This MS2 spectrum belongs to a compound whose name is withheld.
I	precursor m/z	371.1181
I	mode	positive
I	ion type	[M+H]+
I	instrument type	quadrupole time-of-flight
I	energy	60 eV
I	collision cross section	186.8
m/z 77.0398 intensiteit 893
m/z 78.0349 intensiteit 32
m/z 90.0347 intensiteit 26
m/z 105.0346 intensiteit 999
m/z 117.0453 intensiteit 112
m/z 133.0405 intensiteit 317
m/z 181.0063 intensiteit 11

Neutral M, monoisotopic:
370.1100
Report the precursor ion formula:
C18H19N4O3S+
Which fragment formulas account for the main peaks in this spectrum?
117.0453 C7H5N2+; 105.0346 C7H5O+; 77.0398 C6H5+
Any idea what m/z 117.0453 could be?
C7H5N2+
Which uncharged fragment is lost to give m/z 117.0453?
C11H14N2O3S
Fingerprint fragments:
105.0346 = benzoyl, 77.0398 = phenyl
MolecularFormula:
C18H18N4O3S
Sum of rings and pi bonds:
12
Substructures:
amide; sulfonamide; benzene ring; pyridine; piperazine
What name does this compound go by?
1-benzoyl-4-{1H-pyrrolo[2,3-b]pyridine-3-sulfonyl}piperazine
Inferred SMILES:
c1ccc2c(S(=O)(=O)N3CCN(C(=O)c4ccccc4)CC3)c[nH]c2n1
